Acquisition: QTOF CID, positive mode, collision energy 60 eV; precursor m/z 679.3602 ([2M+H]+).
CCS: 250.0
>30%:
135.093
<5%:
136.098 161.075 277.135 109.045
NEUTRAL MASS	339.1758
PRECURSOR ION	C34H47F4N6O4+
FRAGMENTS	135.093 C5H12FN2O+
FORMULA	C17H23F2N3O2
GROUPS	amide, urea, benzene ring, aryl fluoride
SMILES	CC(NC(=O)NCC1(c2ccc(F)cc2)CCC1)C(=O)NCCF
